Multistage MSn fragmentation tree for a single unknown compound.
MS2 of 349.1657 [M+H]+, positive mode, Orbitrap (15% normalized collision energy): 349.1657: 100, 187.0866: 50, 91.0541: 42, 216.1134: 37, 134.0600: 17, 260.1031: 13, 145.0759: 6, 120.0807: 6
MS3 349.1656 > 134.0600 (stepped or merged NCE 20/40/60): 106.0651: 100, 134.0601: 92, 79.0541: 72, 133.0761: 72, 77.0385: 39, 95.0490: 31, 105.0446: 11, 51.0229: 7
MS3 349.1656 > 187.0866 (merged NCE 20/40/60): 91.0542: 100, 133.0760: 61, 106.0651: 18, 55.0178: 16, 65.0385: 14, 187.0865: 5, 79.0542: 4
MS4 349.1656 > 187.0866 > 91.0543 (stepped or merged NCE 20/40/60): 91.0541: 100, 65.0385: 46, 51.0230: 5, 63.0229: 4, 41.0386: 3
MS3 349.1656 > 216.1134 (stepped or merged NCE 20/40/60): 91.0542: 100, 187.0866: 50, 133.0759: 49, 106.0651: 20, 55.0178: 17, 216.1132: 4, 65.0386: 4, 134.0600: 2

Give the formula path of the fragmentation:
C20H21N4O2+ -(C12H13N3O)-> C8H8NO+
C20H21N4O2+ -(C9H10N2O)-> C11H11N2O+ -(C4H4N2O)-> C7H7+
C20H21N4O2+ -(C8H7NO)-> C12H14N3O+
Formula	C20H20N4O2
Smiles	Cc1ccc(NC(=O)N2CC(c3nc(Cc4ccccc4)no3)C2)cc1
